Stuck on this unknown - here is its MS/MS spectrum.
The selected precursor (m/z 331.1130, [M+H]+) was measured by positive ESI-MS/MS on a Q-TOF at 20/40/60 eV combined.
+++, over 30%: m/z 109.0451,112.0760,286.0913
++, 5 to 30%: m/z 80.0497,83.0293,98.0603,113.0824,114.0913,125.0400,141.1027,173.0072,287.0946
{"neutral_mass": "330.1050", "precursor_ion": "C14H20FN2O4S+", "fragments": "286.0913 C13H17FNO3S+; 112.0760 C6H10NO+; 109.0451 C7H6F+", "neutral_losses": "CH3NO (formamide (or NH3 + CO)) to 286.0913", "diagnostic_ions": "109.0451 = fluorobenzyl", "formula": "C14H19FN2O4S", "rdbe": "6", "groups": "amide; methoxy; sulfonamide; benzene ring; pyrrolidine; aryl fluoride", "smiles": "COCC1(C(N)=O)CCCN1S(=O)(=O)c1ccc(C)cc1F"}
